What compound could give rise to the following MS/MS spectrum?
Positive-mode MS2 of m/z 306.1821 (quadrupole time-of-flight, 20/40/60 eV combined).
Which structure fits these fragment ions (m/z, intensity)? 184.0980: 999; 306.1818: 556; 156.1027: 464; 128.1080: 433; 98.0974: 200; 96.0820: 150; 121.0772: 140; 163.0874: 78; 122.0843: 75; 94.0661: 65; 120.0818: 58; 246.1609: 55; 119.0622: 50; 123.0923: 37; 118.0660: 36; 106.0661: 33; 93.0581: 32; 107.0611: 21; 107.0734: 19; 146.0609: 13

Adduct [M+H]+ -> M = 306.1821 - 1.0073 = 305.1748 Da
Mass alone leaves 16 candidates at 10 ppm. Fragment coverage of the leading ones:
C9H23N9OS +0.6 ppm, 92%
C16H23N3O3 +2.9 ppm, 100%
C10H24N7O2P +6.3 ppm, 96%
C9H20FN9O2 +7.9 ppm, 96%
best_formula=C16H23N3O3 ppm_error=+2.9 rdbe=7
Here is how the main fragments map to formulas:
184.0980 C9H14NO3+, loss of C7H10N2
156.1027 C8H14NO2+, loss of C8H10N2O
128.1080 C7H14NO+, loss of C9H10N2O2
98.0974 C6H12N+, loss of C10H12N2O3
96.0820 C6H10N+, loss of C10H14N2O3
Parts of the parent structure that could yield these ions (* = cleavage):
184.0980 *C(=O)CN1CCCCC(OC)C1=O
156.1027 *CN1CCCCC(OC)C1=O
Structure: COC1CCCCN(CC(=O)NCc2ccncc2C)C1=O (C16H23N3O3).
